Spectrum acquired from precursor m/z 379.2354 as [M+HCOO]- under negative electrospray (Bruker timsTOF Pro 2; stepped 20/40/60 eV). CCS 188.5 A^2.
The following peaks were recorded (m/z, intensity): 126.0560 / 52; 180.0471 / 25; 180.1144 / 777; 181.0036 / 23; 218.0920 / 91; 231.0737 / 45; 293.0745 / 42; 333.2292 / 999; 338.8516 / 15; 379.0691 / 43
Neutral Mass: 334.2369
Candidate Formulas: C18H30N4O2 (+1.0 ppm), C17H35ClN2O2 (-4.5 ppm), C11H27FN10O (+5.6 ppm), C16H29F3N4 (+8.3 ppm); 14 CHNOPSFCl formulas within 10 ppm
Formula: C18H30N4O2
Fragments: 333.2292 C18H29N4O2-, 218.0920 C11H12N3O2-, 180.1144 C9H14N3O-
Name: 3-(3,5-dimethyl-1H-pyrazol-4-yl)-2-methyl-N-[3-(2-methylpiperidin-1-yl)-3-oxopropyl]propanamide
Smiles: Cc1n[nH]c(C)c1CC(C)C(=O)NCCC(=O)N1CCCCC1C
